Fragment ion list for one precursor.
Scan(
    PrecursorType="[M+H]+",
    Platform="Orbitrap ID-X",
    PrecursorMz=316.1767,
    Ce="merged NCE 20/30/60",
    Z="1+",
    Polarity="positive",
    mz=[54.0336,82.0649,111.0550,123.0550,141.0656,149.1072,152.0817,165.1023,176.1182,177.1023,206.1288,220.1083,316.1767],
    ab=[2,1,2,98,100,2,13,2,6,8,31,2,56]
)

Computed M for [M+H]+: 316.1767 - 1.0073 = 315.1694
5 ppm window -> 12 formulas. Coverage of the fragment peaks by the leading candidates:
C16H21N5O2 -0.3 ppm, 100%
C8H23ClFN9O -1.2 ppm, 56%
C11H22ClN9 +2.4 ppm, 63%
C10H27Cl2N7 -3.4 ppm, 58%
C13H22FN5O3 -3.9 ppm, 99%
Rather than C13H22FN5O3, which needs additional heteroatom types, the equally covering C16H21N5O2 is selected (-0.3 ppm, RDBE 9).
Assign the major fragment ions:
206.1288 C11H16N3O+, loss of C5H6N2O
177.1023 C10H13N2O+, loss of C6H9N3O
176.1182 C10H14N3+, loss of C6H8N2O2
152.0817 C7H10N3O+, loss of C9H12N2O
123.0550 C6H7N2O+, loss of C10H15N3O
Result: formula C16H21N5O2, SMILES c1(OCC2CCN(C(=O)c3cc(C)nn3C)C2)ccc(C)nn1
